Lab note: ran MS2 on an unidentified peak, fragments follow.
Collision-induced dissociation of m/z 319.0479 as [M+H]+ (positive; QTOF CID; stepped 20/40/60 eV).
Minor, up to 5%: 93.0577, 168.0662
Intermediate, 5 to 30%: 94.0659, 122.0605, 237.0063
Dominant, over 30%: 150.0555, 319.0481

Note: [M+H]+ assumed; M = 319.0479 - 1.0073 = 318.0406 Da.
Formula: C11H9F3N4O2S, +2.5 ppm, RDBE 8 (one of 83 candidates at 10 ppm).
Explained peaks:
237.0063 C6H4F3N4OS+, loss of C5H6O
150.0555 C8H8NO2+, loss of C3H2F3N3S
122.0605 C7H8NO+, loss of C4H2F3N3OS
Bond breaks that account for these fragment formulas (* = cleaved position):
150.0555 *C(=O)c1coc(CC2CC2)n1
122.0605 *c1coc(CC2CC2)n1
Match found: C11H9F3N4O2S / O=C(Nc1nnc(C(F)(F)F)s1)c1coc(CC2CC2)n1
